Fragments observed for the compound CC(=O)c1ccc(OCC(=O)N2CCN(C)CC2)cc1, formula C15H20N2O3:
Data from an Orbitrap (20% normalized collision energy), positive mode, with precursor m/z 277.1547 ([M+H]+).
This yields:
[57.0570,0.03]
[99.0674,0.04]
[99.0912,0.03]
[101.1069,0.10]
[192.1015,0.03]
[234.1123,0.22]
[277.1546,1.00]
